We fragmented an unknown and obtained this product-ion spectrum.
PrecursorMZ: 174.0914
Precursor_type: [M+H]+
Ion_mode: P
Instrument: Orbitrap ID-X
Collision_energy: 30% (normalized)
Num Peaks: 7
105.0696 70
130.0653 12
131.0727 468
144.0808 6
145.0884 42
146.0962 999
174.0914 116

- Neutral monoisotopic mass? 173.0841
- Can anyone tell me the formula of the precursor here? C11H12NO+
- Which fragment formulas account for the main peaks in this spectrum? 146.0962 C10H12N+, 145.0884 C10H11N+, 131.0727 C9H9N+
- Annotate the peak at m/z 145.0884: C10H11N+
- Precursor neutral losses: CO (carbon monoxide) to 146.0962
- From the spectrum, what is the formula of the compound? C11H11NO
- IHD? 7
- How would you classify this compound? Indoles and derivatives
- To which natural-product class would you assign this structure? Alkaloids / Tryptophan alkaloids / Simple indole alkaloids
- Which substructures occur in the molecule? aldehyde, benzene ring, indole
- Best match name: 1,7-dimethyl-1H-indole-3-carbaldehyde
- Output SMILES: Cc1cccc2c(C=O)cn(C)c12
- Natural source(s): Lyngbya majuscula
